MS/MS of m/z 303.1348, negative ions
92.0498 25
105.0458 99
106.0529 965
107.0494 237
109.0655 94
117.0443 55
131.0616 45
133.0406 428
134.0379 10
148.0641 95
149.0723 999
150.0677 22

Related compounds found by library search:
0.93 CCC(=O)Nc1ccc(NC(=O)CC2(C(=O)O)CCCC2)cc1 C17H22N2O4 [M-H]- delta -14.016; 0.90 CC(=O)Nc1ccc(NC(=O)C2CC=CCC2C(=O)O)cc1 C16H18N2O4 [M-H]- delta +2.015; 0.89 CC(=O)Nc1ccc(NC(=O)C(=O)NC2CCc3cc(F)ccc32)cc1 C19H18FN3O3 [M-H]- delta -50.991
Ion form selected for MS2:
[M-H]-
Candidate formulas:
C16H20N2O4 (-0.8 ppm), C13H24ClF3O2 (+1.3 ppm), C7H19F3N8S (+5.0 ppm), C14H25O5P (-6.2 ppm), C12H24N4OS2 (+9.6 ppm); 31 CHNOPSFCl formulas within 10 ppm
Deduce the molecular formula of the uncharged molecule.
C16H20N2O4
PRECURSOR_FORMULA:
C16H19N2O4-
Anyone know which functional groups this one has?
carboxylic acid; amide; benzene ring
Please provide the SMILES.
CC(=O)Nc1ccc(NC(=O)CC2(C(=O)O)CCCC2)cc1
Which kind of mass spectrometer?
Bruker timsTOF Pro 2
Which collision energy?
60 eV
Collision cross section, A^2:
178.0
